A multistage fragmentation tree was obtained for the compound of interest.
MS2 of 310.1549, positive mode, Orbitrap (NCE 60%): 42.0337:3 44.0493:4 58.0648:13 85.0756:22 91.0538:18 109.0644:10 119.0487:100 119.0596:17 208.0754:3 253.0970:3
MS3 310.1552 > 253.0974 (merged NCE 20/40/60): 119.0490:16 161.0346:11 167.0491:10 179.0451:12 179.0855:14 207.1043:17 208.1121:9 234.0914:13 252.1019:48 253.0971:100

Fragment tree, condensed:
C18H20N3O2+ -(C3H7N)-> C15H13N2O2+
- Ion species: [M+H]+
- Candidate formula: C18H19N3O2
- Give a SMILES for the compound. Cc1ccc(-c2cc(N3CCN(C)CC3)c(C#N)c(=O)o2)cc1
